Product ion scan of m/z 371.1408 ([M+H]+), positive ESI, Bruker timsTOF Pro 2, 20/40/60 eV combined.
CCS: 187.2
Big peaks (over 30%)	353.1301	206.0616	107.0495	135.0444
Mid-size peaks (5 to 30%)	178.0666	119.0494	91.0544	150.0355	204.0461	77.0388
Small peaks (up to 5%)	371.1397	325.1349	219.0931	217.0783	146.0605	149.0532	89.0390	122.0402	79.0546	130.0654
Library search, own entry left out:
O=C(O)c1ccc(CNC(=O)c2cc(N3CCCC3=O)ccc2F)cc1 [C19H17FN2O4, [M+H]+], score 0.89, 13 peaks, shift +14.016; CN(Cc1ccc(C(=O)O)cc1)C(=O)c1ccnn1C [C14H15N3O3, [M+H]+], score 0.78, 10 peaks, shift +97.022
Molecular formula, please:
C20H19FN2O4
Which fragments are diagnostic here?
91.0544 = benzyl/tropylium; 77.0388 = phenyl
Structure, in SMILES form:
c1(C(=O)N(C)Cc2ccc(C(=O)O)cc2)cc(N2CCCC2=O)ccc1F
